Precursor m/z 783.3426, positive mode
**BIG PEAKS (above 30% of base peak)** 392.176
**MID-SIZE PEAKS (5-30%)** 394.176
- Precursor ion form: [2M+H]+
- Assigned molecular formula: C18H25N5O3S
- Determine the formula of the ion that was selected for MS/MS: C36H51N10O6S2+
- Instrument: Bruker timsTOF Pro 2
- Energy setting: 20 eV
- CCS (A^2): 274.0
